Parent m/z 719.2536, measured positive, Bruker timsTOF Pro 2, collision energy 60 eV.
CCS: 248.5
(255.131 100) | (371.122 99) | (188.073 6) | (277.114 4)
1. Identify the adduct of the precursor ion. [2M+Na]+
2. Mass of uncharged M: 348.1319
3. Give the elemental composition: C15H22F2N2O3S
4. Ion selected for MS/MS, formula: C30H44F4N4NaO6S2+
5. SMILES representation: CCS(=O)(=O)CC(C)N(C)C(=O)NCCc1ccc(F)cc1F
